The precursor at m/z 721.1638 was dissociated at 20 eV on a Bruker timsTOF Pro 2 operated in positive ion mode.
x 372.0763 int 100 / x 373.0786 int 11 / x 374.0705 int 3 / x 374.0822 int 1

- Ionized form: [2M+Na]+
- Monoisotopic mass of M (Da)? 349.0854
- State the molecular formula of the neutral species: C14H13ClFN7O
